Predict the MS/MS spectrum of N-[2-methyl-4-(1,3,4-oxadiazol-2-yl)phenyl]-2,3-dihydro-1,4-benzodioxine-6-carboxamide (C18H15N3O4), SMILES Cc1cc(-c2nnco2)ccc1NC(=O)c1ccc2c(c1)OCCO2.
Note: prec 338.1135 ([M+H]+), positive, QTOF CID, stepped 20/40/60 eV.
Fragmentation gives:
0-5%	79.054 [C6H7+], 77.039 [C6H5+], 137.058 [C8H9O2+]
5-30%	107.013 [C6H3O2+], 177.066, 296.092
30-100%	163.039 [C9H7O3+], 338.114 [C18H16N3O4+], 135.044 [C8H7O2+]
